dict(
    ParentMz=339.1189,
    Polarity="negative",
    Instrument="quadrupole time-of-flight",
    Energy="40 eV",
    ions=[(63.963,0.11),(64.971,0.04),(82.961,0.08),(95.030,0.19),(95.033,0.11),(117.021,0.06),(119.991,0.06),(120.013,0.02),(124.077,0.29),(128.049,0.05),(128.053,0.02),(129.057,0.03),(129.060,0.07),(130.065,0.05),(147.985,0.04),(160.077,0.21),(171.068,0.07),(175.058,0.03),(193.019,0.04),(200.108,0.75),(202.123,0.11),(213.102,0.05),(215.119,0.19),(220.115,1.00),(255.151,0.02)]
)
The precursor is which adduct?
[M-H]-
Report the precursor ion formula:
C16H20FN2O3S-
Propose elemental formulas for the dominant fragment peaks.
220.115 C13H15FNO-, 200.108 C13H14NO-, 124.077 C7H10NO-
Best-fit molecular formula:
C16H21FN2O3S
Anyone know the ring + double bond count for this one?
7
Connectivity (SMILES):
C=C(C)CN(CC)C(=O)c1ccc(F)c(S(=O)(=O)NC2CC2)c1
